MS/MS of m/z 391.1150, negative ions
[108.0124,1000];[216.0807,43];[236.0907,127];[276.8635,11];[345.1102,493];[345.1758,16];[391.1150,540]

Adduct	[M+HCOO]-
Candidate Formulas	C15H18ClF3N4 (-1.2 ppm), C15H20F2N2O3S (+1.5 ppm), C12H21F3N2O4S (-1.8 ppm), C12H20Cl2N8 (-5.8 ppm); 88 CHNOPSFCl formulas within 10 ppm
Formula	C12H21F3N2O4S
Fragments	345.1102 C12H20F3N2O4S-; 236.0907 C10H13F3NO2-; 108.0124 C2H6NO2S-
Rdbe	2
Smiles	CC(C)C(O)C(=O)N1CC(C(F)(F)F)C(S(=O)(=O)N(C)C)C1
Instrument	Bruker timsTOF Pro 2
Collision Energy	20 eV
Ccs	176.6
